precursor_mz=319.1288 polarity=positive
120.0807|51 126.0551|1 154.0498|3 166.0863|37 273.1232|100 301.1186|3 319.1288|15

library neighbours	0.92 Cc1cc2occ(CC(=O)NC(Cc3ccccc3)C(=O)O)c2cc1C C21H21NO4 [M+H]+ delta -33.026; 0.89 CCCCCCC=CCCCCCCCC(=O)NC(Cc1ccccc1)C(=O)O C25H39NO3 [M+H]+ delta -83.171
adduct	[M+H]+
candidate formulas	C16H18N2O5 (-0.2 ppm), C13H22ClF3O3 (+1.8 ppm), C9H15F5N6O (-3.9 ppm), C12H25F2O3PS (-4.7 ppm); 26 CHNOPSFCl formulas within 5 ppm
formula	C16H18N2O5
rdbe	9
smiles	COc1cc(CCC(=O)NC(Cc2ccccc2)C(=O)O)on1
instrument	Orbitrap ID-X
collision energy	NCE 15
